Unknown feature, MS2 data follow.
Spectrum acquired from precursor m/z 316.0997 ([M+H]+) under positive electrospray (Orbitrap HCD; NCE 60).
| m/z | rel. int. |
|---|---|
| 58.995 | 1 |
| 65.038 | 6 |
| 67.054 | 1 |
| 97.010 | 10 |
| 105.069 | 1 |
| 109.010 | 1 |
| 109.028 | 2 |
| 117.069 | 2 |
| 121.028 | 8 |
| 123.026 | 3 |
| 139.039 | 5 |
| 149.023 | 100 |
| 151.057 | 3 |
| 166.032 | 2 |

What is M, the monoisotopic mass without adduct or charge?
315.0929
What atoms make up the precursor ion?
C17H18NO3S+
For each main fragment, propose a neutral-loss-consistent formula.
149.023 C8H5O3+, 123.026 C7H7S+, 121.028 C7H5O2+, 97.010 C5H5S+, 65.038 C5H5+
Formula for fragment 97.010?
C5H5S+
Precursor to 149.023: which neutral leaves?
C9H13NS
Which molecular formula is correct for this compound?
C17H17NO3S
How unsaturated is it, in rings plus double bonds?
10
Which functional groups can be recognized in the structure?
amide, benzene ring, piperidine, thiophene
In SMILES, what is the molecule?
O=C(c1ccc2c(c1)OCO2)N1CCC(c2cccs2)CC1
